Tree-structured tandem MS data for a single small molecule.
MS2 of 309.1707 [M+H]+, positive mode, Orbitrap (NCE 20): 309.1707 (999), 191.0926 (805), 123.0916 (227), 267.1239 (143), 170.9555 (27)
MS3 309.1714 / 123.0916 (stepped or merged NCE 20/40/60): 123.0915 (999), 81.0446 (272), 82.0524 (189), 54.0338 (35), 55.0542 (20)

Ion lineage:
C18H21N4O+, minus C11H10N2O gives C7H11N2+
Q: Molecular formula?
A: C18H20N4O
Q: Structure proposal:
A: CC(Cc1noc(-c2cnc3n2CCCC3)n1)c1ccccc1
